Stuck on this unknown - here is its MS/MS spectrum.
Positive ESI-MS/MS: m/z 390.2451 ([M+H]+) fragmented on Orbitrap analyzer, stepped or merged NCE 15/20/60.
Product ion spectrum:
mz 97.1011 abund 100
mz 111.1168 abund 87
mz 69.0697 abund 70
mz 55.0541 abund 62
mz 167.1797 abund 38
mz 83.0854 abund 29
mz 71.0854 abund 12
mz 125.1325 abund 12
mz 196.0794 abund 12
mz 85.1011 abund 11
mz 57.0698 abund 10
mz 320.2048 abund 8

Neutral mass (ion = [M+H]+): 390.2451 - 1.0073 = 389.2378 Da.
17 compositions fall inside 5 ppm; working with C23H35NO2S (-2.6 ppm; RDBE 7).
Fragment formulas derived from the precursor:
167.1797 C12H23+, loss of C11H13NO2S
111.1168 C8H15+, loss of C15H21NO2S
97.1011 C7H13+, loss of C16H23NO2S
69.0697 C5H9+, loss of C18H27NO2S
55.0541 C4H7+, loss of C19H29NO2S
Likely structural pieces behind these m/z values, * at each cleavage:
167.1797 *C1(CC(CC)CC)CCCCC1
97.1011 *CC1(*)CCCCC1
69.0697 *C(CC)CC
Pretty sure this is Dalcetrapib, C23H35NO2S, SMILES C1CCCC(CC(CC)CC)(C(=O)Nc2ccccc2SC(=O)C(C)C)C1.
What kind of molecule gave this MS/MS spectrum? Benzenoids > Benzene and substituted derivatives > Anilides
